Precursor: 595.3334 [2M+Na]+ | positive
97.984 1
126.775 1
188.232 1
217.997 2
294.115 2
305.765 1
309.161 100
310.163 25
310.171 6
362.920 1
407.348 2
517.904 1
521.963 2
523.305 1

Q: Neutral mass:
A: 286.1715
Q: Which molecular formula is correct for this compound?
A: C14H26N2O2S
Q: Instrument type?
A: Bruker timsTOF Pro 2
Q: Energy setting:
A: 60 eV
Q: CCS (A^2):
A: 244.3
